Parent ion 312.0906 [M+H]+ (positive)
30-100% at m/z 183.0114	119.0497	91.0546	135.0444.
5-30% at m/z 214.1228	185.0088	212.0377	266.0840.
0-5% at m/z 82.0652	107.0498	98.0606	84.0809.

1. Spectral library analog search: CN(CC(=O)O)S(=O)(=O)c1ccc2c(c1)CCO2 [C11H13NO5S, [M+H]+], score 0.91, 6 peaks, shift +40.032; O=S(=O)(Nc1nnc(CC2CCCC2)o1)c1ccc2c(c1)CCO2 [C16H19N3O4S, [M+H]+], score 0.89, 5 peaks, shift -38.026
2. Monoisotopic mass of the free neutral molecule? 311.0827
3. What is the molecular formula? C14H17NO5S
4. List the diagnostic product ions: 91.0546 = benzyl/tropylium; 84.0809 = tetrahydropyridinium (piperidine type)
5. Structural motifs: carboxylic acid; sulfonamide; benzene ring; piperidine
6. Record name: 1-(2,3-dihydro-1-benzofuran-7-sulfonyl)piperidine-3-carboxylic acid
7. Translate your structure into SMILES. O=C(O)C1CCCN(S(=O)(=O)c2cccc3c2OCC3)C1
8. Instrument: Bruker timsTOF Pro 2
9. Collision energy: 40 eV
10. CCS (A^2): 161.3
